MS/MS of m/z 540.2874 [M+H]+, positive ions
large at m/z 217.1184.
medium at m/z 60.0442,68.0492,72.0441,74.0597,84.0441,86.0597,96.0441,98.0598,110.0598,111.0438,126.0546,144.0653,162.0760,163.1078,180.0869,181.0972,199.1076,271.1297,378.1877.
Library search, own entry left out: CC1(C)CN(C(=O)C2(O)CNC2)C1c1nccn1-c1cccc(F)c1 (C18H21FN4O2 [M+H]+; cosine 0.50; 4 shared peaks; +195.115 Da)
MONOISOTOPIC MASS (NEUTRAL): 539.2803
So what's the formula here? C21H41N5O11
Which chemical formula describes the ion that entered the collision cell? C21H42N5O11+
Interpreted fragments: 378.1877 C15H28N3O8+, 217.1184 C9H17N2O4+, 199.1076 C9H15N2O3+, 163.1078 C6H15N2O3+, 126.0546 C6H8NO2+, 96.0441 C5H6NO+, 86.0597 C4H8NO+, 84.0441 C4H6NO+
NP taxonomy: Carbohydrates > Polyols
Known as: apramycin
Connectivity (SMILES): CNC1C(OC2OC(CO)C(N)C(O)C2O)OC2CC(N)C(OC3C(N)CC(N)C(O)C3O)OC2C1O
Biological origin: Streptoalloteichus hindustanus
Instrument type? Orbitrap ID-X
CE: merged NCE 20/30/60
